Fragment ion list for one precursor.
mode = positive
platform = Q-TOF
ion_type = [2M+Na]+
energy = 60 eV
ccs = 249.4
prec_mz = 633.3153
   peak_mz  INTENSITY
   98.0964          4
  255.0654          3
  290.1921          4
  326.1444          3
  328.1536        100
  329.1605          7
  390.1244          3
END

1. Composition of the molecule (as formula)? C17H23NO4
2. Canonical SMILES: O=C(NC1CC(O)C12CCOCC2)c1occ2c1CCCC2
